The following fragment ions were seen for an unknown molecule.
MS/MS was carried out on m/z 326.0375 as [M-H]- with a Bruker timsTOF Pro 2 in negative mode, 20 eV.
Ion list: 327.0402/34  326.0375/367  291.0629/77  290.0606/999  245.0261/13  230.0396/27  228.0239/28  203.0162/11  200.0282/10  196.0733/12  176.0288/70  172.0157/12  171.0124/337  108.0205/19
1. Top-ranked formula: C13H14ClN3O3S
2. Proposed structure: C1(C(=O)Nc2ccnn2Cc2ccc(Cl)s2)COCCO1
